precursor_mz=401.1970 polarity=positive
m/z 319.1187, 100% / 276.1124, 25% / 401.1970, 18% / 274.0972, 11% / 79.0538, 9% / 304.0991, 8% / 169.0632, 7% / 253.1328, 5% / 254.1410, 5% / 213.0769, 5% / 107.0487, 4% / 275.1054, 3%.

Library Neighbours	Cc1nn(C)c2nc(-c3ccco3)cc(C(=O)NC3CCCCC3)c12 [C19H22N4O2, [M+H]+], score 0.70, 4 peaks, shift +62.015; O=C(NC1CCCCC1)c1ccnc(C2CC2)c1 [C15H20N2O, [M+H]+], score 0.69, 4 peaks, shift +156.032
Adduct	[M+H]+
Formula	C24H24N4O2
Rdbe	15
Smiles	c12cnc3ccc(C(=O)NC4CCCCC4)cc3c1[nH]n(-c1ccc(C)cc1)c2=O
Instrument	Orbitrap ID-X
Collision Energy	60% (normalized)
